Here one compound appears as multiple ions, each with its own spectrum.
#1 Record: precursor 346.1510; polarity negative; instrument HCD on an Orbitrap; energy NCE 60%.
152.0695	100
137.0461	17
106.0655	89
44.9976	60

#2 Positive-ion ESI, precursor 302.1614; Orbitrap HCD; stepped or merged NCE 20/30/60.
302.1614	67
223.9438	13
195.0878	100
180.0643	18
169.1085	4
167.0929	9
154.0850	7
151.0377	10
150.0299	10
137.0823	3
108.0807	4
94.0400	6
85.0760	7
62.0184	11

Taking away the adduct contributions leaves 301.1528 from 346.1510 as [M+HCOO]-, 301.1541 from 302.1614 as [M+H]+.
1. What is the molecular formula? C15H19N5O2
2. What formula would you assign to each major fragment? from the [M+H]+ precursor, 195.0878 C8H11N4O2+; 180.0643 C7H8N4O2+; 167.0929 C7H11N4O+; 151.0377 C6H5N3O2+; 150.0299 C6H4N3O2+
3. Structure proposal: COc1ncc(NC(=O)Nc2cccc(C)c2)c(N(C)C)n1
